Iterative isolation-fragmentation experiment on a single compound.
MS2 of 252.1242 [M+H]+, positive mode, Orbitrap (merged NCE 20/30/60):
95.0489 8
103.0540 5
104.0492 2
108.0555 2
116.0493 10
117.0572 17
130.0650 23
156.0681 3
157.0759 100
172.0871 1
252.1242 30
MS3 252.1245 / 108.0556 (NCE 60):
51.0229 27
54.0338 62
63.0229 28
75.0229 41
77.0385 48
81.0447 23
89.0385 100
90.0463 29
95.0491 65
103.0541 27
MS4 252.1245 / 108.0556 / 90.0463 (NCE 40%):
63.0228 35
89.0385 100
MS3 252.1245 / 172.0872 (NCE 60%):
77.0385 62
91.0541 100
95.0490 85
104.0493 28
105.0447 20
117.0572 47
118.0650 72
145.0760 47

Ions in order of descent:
C14H14N5+, minus C9H8N2 gives C5H6N3+
C14H14N5+, minus C4H4N2 gives C10H10N3+
Q: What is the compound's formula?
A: C14H13N5
Q: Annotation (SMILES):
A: c1ccc(-n2ccc(CNc3cnccn3)n2)cc1
